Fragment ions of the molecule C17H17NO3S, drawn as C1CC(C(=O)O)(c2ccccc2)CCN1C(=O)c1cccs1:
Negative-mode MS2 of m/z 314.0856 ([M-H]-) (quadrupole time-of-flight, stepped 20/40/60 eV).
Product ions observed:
82.996;15 [C4H3S-] 83.005;3 186.093;32 [C12H12NO-] 236.108;4 270.096;100 [C16H16NOS-]
